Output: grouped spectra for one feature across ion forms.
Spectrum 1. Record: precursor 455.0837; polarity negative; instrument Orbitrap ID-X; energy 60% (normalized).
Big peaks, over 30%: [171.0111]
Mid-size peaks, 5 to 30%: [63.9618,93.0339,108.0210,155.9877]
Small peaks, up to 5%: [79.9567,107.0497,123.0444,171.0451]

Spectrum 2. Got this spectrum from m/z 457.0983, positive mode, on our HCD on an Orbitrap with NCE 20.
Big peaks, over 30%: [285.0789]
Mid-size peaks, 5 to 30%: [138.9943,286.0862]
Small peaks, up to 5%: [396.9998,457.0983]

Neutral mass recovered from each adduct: 456.0910 from 455.0837 as [M-H]-, 456.0910 from 457.0983 as [M+H]+.
formula	C23H21ClN2O4S
fragments	from the [M-H]- precursor, 63.9618 O2S-
smiles	COc1ccc(S(=O)(=O)N2CCCc3cc(NC(=O)c4ccccc4Cl)ccc32)cc1
